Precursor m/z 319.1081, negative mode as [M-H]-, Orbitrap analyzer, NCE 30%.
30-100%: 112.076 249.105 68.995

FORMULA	C14H16F4N2O2
SMILES	O=C(Nc1cccc(F)c1)N1CCC(C(O)C(F)(F)F)CC1
